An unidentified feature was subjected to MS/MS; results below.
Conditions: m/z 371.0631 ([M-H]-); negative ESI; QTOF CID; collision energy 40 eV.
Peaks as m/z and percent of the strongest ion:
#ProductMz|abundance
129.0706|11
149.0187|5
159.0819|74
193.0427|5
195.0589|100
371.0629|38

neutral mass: 372.0699
precursor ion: C19H16ClN2O2S-
fragments: 195.0589 C11H12ClO-; 193.0427 C11H10ClO-; 159.0819 C11H11O-; 149.0187 C7H5N2S-; 129.0706 C10H9-
formula: C19H17ClN2O2S
rdbe: 12
groups: amide; benzene ring; thiazole; aryl chloride
smiles: O=C(Nc1nc2ccccc2s1)C1(c2ccc(Cl)cc2)CCOCC1
